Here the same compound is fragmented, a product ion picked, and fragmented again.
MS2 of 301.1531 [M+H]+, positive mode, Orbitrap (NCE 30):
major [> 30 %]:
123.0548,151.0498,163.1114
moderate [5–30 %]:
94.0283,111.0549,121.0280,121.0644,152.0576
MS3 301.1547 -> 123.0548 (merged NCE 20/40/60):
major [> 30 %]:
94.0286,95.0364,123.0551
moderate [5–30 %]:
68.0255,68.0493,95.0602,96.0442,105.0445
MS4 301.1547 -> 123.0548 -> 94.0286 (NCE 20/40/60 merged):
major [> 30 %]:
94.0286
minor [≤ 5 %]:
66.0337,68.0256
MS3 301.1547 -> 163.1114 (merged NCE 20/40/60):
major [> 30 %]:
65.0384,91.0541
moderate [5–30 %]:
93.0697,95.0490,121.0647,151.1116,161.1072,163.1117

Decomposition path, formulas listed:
C17H21N2O3+ -(C11H14O2)-> C6H7N2O+ -(CH3N)-> C5H4NO+
C17H21N2O3+ -(C6H6N2O2)-> C11H15O+
{"formula": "C17H20N2O3", "smiles": "CCCCc1ccc(OCC(=O)NN=Cc2ccco2)cc1"}
